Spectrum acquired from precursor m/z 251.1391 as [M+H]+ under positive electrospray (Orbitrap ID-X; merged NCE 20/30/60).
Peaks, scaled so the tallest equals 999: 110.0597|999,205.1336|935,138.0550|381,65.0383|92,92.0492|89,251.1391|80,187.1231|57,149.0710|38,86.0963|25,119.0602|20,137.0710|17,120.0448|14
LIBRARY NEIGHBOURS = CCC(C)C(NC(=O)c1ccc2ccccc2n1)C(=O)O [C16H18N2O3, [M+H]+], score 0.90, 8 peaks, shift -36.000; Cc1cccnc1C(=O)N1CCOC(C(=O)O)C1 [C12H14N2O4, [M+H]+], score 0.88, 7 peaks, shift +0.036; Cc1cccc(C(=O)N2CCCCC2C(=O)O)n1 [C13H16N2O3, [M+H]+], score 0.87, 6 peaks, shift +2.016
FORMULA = C13H18N2O3
FRAGMENTS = 205.1336 C12H17N2O+; 138.0550 C7H8NO2+; 110.0597 C6H8NO+; 92.0492 C6H6N+; 65.0383 C5H5+
DIAGNOSTIC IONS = 86.0963 = leucine/isoleucine immonium
RDBE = 6
SMILES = Cc1cccnc1C(=O)NC(CC(C)C)C(=O)O
